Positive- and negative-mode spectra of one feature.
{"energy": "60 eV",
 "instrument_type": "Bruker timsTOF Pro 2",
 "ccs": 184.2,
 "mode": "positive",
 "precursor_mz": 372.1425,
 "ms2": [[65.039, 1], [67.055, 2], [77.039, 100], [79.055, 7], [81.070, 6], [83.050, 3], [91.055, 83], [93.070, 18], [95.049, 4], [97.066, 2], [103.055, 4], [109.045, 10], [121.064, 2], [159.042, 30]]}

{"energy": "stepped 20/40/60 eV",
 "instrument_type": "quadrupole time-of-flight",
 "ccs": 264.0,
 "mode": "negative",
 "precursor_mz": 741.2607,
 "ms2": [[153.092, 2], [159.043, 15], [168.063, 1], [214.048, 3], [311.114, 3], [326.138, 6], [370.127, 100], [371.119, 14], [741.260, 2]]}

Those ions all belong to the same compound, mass 371.1352 from 372.1425 as [M+H]+; 371.1340 from 741.2607 as [2M-H]-.
formula	C18H20F3NO4
fragments	from the [2M-H]- precursor, 370.127 C18H19F3NO4-; 159.043 C8H6F3-
smiles	O=C(O)CN(Cc1ccc(C(F)(F)F)cc1)C(=O)C1CC12CCOCC2
